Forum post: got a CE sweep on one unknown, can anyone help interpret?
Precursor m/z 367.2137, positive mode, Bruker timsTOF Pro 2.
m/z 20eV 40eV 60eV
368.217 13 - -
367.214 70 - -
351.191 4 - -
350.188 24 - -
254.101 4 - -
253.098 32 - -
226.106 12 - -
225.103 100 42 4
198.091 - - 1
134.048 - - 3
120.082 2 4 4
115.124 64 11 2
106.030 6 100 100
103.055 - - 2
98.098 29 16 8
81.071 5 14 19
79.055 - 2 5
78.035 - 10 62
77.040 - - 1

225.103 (C14H13N2O+) rules the low-energy spectrum, and 106.030 (C6H4NO+) rules the high-energy one.
adduct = [M+H]+
fragments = 350.188 C21H24N3O2+; 253.098 C15H13N2O2+; 225.103 C14H13N2O+; 115.124 C6H15N2+; 106.030 C6H4NO+; 98.098 C6H12N+; 81.071 C6H9+; 78.035 C5H4N+
formula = C21H26N4O2
smiles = NC1CCC(NC(=O)C(Cc2ccccc2)NC(=O)c2cccnc2)CC1
